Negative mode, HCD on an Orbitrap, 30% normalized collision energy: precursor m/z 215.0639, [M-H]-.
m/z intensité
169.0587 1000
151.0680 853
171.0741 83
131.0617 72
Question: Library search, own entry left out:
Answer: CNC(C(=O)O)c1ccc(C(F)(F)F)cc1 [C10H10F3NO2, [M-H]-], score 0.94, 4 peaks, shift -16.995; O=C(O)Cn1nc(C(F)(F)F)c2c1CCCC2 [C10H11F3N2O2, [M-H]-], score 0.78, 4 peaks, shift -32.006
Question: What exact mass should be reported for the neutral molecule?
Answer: 216.0710
Question: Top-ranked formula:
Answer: C9H10F2N2O2
Question: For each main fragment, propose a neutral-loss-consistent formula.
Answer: 171.0741 C8H9F2N2-; 169.0587 C8H7F2N2-; 151.0680 C8H8FN2-
Question: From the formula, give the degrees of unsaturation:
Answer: 5
Question: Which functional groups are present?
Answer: carboxylic acid, imidazole
Question: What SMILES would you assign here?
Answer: O=C(O)c1c(C(F)F)nc2n1CCCC2
